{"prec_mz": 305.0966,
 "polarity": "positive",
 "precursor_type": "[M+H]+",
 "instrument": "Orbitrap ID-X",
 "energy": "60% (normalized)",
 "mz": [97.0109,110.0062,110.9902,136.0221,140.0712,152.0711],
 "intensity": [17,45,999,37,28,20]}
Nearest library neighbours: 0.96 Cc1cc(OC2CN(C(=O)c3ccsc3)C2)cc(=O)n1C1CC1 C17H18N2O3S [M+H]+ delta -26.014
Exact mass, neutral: 304.0882
Give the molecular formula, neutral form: C15H16N2O3S
Looking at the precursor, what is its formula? C15H17N2O3S+
Which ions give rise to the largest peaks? 136.0221 C7H6NS+; 110.9902 C5H3OS+; 110.0062 C5H4NS+
Enter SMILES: Cc1cc(OC2CN(C(=O)c3cccs3)C2)cc(=O)n1C
